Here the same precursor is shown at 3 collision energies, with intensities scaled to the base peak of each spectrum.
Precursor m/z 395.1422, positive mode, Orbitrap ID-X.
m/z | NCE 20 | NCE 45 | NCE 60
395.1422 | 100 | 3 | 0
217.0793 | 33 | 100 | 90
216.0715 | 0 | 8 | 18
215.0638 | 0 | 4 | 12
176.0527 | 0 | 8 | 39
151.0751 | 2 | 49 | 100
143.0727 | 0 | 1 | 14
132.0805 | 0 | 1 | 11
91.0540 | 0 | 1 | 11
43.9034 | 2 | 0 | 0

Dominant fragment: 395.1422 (C22H23N2O3S+) at low energy, 151.0751 (C9H11O2+) at high energy.
Adduct	[M+H]+
Fragments	217.0793 C12H13N2S+, 216.0715 C12H12N2S+, 215.0638 C12H11N2S+, 176.0527 C10H10NS+, 151.0751 C9H11O2+, 143.0727 C10H9N+, 132.0805 C9H10N+, 91.0540 C7H7+
Formula	C22H22N2O3S
Smiles	COc1cc(CC(=O)N2CCc3cc(-c4csc(C)n4)ccc32)cc(OC)c1
Name	2-(3,5-DIMETHOXYPHENYL)-1-[5-(2-METHYL-1,3-THIAZOL-4-YL)-2,3-DIHYDRO-1H-INDOL-1-YL]ETHAN-1-ONE
